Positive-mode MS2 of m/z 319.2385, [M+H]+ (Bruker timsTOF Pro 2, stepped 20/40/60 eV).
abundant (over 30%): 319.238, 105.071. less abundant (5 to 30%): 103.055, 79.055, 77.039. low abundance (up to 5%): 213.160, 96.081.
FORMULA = C19H30N2O2
FRAGMENTS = 105.071 C8H9+; 79.055 C6H7+; 77.039 C6H5+
DIAGNOSTIC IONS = 77.039 = phenyl
SMILES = Cc1ccc(CN2CCC(CNC(=O)C(O)C(C)C)CC2)cc1
